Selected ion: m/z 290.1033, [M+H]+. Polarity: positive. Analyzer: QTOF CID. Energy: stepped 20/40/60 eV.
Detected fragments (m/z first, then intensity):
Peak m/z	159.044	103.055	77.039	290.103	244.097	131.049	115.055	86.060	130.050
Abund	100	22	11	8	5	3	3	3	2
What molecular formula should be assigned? C15H15NO5. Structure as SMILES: Cc1c(C(=O)N2CCOC(C(=O)O)C2)oc2ccccc12.
